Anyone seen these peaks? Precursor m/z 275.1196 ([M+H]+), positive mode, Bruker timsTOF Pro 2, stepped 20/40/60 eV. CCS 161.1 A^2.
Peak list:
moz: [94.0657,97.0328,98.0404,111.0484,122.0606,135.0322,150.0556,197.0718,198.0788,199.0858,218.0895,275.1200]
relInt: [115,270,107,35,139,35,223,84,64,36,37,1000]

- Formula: C15H15FN2O2
- Functional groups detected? amide, benzene ring, pyridine, aryl fluoride
- Structure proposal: CCOc1ccccc1N(C)C(=O)c1ccncc1F
